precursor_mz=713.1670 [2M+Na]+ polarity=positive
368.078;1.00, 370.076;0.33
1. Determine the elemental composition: C17H16ClN3O3
2. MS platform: Bruker timsTOF Pro 2
3. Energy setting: 20 eV
4. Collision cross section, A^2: 255.9
